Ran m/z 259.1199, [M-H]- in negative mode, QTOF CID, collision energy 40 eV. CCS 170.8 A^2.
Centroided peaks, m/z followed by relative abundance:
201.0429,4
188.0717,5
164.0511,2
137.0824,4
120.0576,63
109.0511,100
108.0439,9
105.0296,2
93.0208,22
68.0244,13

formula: C13H16N4O2
smiles: CCc1occc1C(=O)NC1(c2nnc[nH]2)CCC1
